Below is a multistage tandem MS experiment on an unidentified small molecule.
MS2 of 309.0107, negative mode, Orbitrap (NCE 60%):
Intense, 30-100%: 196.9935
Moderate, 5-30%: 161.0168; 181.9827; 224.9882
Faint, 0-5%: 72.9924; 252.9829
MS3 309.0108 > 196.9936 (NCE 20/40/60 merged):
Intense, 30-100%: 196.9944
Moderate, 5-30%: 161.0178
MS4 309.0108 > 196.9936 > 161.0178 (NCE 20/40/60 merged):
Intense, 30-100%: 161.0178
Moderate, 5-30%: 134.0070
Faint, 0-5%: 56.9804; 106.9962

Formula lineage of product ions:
C13H10ClN2O3S- -(C5H4O3)-> C8H6ClN2S- -(ClH)-> C8H5N2S-
Adduct	[M-H]-
Formula	C13H11ClN2O3S
Smiles	Cc1ccc(Cl)c2sc(NC(=O)C3=COCCO3)nc12
